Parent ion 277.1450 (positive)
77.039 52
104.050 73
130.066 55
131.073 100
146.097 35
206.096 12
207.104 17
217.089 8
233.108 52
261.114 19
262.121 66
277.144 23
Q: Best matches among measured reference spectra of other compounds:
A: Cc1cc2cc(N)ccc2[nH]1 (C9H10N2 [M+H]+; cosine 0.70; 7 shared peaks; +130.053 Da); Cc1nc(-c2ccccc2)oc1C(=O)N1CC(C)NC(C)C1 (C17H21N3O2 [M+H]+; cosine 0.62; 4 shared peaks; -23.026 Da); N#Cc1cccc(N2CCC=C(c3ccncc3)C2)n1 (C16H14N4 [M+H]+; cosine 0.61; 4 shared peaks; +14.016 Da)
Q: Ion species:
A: [M+H-H2O]+
Q: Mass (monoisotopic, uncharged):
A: 294.1481
Q: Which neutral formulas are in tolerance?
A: C17H18N4O (+0.8 ppm), C12H18F4N4 (+5.2 ppm), C11H20F2N4O3 (-7.0 ppm); 21 CHNOPSFCl formulas within 10 ppm
Q: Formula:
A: C17H18N4O
Q: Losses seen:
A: CH3 (a methyl radical) to 262.121
Q: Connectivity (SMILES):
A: CC(Nc1cccc(CO)c1)c1cn(-c2ccccc2)nn1
Q: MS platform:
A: Bruker timsTOF Pro 2
Q: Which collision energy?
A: 40 eV
Q: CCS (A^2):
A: 164.9
